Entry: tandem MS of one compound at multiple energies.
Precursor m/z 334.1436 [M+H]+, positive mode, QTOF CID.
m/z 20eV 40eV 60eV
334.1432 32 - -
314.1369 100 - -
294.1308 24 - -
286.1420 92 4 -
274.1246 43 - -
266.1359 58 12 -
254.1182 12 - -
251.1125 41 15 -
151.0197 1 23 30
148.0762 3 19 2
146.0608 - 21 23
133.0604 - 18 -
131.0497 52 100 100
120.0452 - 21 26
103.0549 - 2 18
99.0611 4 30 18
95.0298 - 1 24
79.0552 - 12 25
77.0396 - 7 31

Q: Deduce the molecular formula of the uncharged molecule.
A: C16H19F4NO2
Q: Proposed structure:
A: FC1(F)CCC(CNC(=O)C(F)(F)c2ccccc2OCC)C1
